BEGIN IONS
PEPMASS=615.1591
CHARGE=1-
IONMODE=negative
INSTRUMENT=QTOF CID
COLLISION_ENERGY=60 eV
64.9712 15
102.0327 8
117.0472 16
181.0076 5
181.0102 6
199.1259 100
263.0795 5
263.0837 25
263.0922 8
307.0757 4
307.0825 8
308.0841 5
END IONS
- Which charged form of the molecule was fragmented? [2M-H]-
- State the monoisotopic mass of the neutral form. 308.0831
- Write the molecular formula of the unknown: C14H16N2O4S
- Translate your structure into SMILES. C1(CCC(=O)O)CCCN1S(=O)(=O)c1ccccc1C#N
- Name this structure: 3-[1-(2-cyanobenzenesulfonyl)pyrrolidin-2-yl]propanoic acid
